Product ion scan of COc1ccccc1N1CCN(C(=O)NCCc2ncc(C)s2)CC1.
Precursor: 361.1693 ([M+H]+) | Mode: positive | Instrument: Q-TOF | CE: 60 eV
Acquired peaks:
73.0112 328
77.0396 21 C6H5+
91.0546 35 C7H7+
106.0656 24 C7H8N+
113.0301 192 C5H7NS+
118.0654 94 C8H8N+
120.0448 357 C7H6NO+
121.0523 134
126.0377 999 C6H8NS+
133.0525 32
134.0604 82 C8H8NO+
136.0757 44 C8H10NO+
148.0764 31 C9H10NO+
150.0920 199 C9H12NO+
169.0435 185 C7H9N2OS+
193.1337 34 C11H17N2O+
Ion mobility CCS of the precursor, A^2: 193.5
